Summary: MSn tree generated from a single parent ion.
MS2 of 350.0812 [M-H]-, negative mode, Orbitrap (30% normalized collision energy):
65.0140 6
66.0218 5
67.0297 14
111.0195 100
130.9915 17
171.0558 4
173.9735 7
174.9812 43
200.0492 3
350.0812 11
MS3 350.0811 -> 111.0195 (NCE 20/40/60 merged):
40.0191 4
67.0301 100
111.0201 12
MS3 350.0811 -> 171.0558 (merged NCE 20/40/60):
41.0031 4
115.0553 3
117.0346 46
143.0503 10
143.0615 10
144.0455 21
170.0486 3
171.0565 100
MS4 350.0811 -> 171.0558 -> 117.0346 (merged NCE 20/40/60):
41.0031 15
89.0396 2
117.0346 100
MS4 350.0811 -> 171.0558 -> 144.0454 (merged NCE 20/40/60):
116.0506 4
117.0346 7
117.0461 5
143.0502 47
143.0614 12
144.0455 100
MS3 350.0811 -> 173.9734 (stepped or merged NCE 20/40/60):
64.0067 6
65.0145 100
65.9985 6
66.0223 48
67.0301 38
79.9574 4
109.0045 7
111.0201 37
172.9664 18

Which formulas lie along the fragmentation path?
C15H16N3O5S- -(C11H13NO3S)-> C4H3N2O2-
C15H16N3O5S- -(C11H14NO)-> C4H2N2O4S-
1. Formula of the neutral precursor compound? C15H17N3O5S
2. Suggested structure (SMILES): COc1ccccc1CN(C1CC1)S(=O)(=O)c1[nH]ncc1C(=O)O
